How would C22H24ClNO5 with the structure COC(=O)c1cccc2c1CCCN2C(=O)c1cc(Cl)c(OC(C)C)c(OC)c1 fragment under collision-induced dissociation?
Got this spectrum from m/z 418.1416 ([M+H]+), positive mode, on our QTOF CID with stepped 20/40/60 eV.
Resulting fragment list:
strong (>30%): 185.0005 [C8H6ClO3+] 376.0947 [C19H19ClNO5+] 418.1428 [C22H25ClNO5+]
medium (5-30%): 157.0054 [C7H6ClO2+] 186.0552 [C11H8NO2+] 190.0503 [C10H8NO3+]
CCS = 206.8
